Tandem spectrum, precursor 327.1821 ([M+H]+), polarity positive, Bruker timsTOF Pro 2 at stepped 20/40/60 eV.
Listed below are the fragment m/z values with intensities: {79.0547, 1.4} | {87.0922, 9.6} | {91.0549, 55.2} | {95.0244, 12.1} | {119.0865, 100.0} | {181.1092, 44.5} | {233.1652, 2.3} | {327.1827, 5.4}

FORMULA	C18H22N4O2
SMILES	CC(C)(C(=O)N1CCN(C(=O)c2cn[nH]c2)CC1)c1ccccc1
